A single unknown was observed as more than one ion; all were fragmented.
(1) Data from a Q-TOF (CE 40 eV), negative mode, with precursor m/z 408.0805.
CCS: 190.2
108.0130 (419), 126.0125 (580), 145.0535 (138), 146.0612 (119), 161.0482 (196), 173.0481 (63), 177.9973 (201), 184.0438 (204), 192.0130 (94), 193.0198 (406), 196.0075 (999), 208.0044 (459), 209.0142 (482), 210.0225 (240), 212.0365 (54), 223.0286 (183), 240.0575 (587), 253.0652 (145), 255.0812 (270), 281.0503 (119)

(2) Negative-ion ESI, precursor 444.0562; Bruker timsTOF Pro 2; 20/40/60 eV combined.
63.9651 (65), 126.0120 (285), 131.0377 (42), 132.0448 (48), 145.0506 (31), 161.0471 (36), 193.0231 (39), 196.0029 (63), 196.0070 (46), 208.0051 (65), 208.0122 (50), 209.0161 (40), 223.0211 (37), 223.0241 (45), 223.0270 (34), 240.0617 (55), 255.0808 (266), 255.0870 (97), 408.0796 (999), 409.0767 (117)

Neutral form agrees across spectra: 409.0878 from 408.0805 as [M-H]-; 409.0868 from 444.0562 as [M+Cl]-.
Question: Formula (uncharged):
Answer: C18H20ClN3O4S
Question: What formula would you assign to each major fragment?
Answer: from the [M-H]- precursor, 255.0812 C11H15N2O3S-; 210.0225 C9H8NO3S-; 196.0075 C8H6NO3S-; 184.0438 C8H10NO2S-; 108.0130 C2H6NO2S-
Question: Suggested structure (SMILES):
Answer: CN(CC(=O)Nc1ccc(Cl)cc1)C(=O)c1cccc(S(=O)(=O)N(C)C)c1
